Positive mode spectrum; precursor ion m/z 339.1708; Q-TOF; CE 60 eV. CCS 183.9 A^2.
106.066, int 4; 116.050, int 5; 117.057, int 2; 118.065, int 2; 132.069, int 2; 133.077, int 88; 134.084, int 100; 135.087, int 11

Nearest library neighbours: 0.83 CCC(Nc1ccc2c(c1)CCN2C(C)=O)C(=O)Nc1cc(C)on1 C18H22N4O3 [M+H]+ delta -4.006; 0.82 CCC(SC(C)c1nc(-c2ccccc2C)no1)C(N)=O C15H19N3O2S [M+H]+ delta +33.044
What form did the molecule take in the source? [M+H]+
Neutral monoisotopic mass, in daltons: 338.1630
Formula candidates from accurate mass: C20H22N2O3 (+1.4 ppm), C15H22F4N2O2 (+5.3 ppm), C11H27N6O2PS (-5.5 ppm); 45 CHNOPSFCl formulas within 10 ppm
Chemical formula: C20H22N2O3
Note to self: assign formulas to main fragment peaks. 134.084 C8H10N2+; 133.077 C8H9N2+; 116.050 C8H6N+; 106.066 C7H8N+
Inferred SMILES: COC(=O)C(Cc1ccccc1)Nc1ccc2c(c1)CCN2C(C)=O
